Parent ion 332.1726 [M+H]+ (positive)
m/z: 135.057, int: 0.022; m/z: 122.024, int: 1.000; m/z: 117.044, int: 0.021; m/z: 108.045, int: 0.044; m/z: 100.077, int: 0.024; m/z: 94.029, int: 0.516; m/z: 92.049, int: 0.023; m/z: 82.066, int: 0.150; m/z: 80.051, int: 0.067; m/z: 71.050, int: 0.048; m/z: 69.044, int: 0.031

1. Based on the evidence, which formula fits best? C16H21N5O3
2. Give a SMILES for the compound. CC(C)Oc1ncccc1C(=O)N1CCC(O)(Cn2ccnn2)C1
3. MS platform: Bruker timsTOF Pro 2
4. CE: 60 eV
